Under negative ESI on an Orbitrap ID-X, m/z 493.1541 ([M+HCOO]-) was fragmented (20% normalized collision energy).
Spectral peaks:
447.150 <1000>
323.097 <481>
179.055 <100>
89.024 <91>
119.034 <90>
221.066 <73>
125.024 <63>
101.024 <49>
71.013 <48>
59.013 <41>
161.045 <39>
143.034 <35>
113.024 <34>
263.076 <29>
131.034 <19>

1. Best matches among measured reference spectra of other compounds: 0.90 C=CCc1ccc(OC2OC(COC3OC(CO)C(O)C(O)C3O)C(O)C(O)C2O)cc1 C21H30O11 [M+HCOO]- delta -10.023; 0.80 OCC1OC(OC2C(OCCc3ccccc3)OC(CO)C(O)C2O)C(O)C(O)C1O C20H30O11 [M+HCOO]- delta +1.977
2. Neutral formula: C19H28O12
3. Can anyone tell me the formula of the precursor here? C20H29O14-
4. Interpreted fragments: 447.150 C19H27O12-, 323.097 C12H19O10-, 179.055 C6H11O6-
5. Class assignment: Organic oxygen compounds > Organooxygen compounds
6. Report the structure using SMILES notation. Cc1cc(O)cc(OC2OC(COC3OC(CO)C(O)C(O)C3O)C(O)C(O)C2O)c1
7. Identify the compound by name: Orcinol gentiobioside
8. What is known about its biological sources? Curculigo orchioides, Curculigo breviscapa
